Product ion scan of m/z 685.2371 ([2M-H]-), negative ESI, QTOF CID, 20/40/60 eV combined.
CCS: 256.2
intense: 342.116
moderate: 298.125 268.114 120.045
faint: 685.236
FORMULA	C19H18FNO4
PRECURSOR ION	C38H35F2N2O8-
FRAGMENTS	298.125 C18H17FNO2-, 268.114 C17H15FNO-, 120.045 C7H6NO-
RDBE	11
SMILES	O=C(O)c1cccc(C(=O)NC2(c3cccc(F)c3)CCOCC2)c1
